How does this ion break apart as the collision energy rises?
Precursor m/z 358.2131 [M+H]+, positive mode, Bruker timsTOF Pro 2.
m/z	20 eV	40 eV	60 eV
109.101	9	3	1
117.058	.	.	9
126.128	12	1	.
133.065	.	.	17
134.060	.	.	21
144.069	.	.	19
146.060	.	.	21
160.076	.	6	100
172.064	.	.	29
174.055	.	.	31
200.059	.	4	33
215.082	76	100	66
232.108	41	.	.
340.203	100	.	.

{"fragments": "340.203 C20H26N3O2+, 232.108 C12H14N3O2+, 215.082 C12H11N2O2+, 200.059 C11H8N2O2+, 172.064 C10H8N2O+, 144.069 C9H8N2+, 134.060 C8H8NO+, 133.065 C9H9O+", "formula": "C20H27N3O3", "smiles": "COc1cccc(-c2nc(C(=O)NCC3(C(O)C(C)C)CC3)c(C)[nH]2)c1"}
